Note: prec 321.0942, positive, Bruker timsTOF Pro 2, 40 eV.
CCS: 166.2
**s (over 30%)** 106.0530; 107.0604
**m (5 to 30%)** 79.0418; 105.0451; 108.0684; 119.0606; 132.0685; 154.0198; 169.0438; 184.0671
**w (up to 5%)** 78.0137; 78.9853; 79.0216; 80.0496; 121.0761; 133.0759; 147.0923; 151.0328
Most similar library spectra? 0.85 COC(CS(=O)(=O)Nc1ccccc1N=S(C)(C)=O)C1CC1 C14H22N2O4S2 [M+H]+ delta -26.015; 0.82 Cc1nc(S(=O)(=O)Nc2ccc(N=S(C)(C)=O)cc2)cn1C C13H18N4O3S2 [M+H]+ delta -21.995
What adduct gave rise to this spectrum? [M+H]+
Possible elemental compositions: C20H16O2S (-0.6 ppm), C11H18FN4O2PS (-0.9 ppm), C12H20N2O4S2 (+1.5 ppm), C13H8N10O (-4.2 ppm), C11H19ClF2O6 (+9.7 ppm); 80 CHNOPSFCl formulas within 10 ppm
Give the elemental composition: C12H20N2O4S2
Determine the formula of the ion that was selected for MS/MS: C12H21N2O4S2+
Structural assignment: COC(C)CS(=O)(=O)Nc1ccccc1N=S(C)(C)=O
